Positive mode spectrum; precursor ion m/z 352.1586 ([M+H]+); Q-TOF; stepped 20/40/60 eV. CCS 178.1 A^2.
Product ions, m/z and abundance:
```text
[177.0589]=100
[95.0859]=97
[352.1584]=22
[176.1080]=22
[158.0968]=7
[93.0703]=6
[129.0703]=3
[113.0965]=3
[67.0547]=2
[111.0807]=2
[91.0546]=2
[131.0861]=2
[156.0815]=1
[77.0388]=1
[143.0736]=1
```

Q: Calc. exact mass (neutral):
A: 351.1504
Q: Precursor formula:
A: C18H26NO4S+
Q: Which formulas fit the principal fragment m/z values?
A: 177.0589 C7H13O3S+, 176.1080 C11H14NO+, 95.0859 C7H11+
Q: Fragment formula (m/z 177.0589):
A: C7H13O3S+
Q: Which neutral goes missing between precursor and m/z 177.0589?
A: C11H13NO
Q: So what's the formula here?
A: C18H25NO4S
Q: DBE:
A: 7
Q: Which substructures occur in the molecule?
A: sulfonamide; benzene ring; pyrrolidine
Q: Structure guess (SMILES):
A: O=S(=O)(CCC1CCCCO1)N1CCC2(C1)OCc1ccccc12
